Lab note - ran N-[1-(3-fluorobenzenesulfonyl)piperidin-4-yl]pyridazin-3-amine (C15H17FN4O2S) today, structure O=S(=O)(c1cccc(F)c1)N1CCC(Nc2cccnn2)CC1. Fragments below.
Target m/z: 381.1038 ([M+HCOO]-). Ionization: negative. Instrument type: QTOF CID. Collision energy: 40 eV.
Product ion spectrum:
mz: 158.9923,148.0879,95.0297,177.1142,120.0566,111.0239,335.0965,94.0399,107.0612
intensity: 1000,348,236,78,46,36,34,31,22
ion: C6H4FO2S-,C8H10N3-,C6H4F-,C9H13N4-,C6H6N3-,-,C15H16FN4O2S-,C4H4N3-,C6H7N2-
